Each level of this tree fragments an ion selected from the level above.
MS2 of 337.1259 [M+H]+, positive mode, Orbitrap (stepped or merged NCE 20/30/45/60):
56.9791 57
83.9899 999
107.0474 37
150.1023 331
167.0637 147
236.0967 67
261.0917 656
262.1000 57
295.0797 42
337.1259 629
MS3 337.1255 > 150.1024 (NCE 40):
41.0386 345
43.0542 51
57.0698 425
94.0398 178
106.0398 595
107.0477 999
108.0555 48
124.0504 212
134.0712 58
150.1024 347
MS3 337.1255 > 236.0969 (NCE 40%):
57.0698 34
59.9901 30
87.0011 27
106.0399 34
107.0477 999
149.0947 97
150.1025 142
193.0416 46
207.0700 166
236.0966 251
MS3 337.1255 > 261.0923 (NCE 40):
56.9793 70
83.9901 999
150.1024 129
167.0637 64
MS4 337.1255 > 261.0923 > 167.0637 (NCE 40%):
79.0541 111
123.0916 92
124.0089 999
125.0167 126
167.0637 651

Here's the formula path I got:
C14H21N6S2+ -(C3H8S)-> C11H13N6S+
Question: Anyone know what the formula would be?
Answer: C14H20N6S2
Question: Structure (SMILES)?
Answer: CC(C)Cc1cc(-c2nn3c(CSC(C)C)nnc3s2)n[nH]1
